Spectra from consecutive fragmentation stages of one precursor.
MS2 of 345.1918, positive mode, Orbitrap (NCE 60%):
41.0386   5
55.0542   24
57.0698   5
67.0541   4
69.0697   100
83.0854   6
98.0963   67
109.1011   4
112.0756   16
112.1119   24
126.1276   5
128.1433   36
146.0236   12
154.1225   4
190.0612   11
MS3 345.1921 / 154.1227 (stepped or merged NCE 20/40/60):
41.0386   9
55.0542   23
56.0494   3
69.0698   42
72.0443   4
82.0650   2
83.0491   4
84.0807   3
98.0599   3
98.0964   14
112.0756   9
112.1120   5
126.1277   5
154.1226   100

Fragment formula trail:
C18H25N4O3+, minus C9H9N3O2 gives C9H16NO+
ADDUCT	[M+H]+
FORMULA	C18H24N4O3
SMILES	CC1CCN(C(=O)Nc2ccc(C3=NNC(=O)CO3)cc2)CC1(C)C
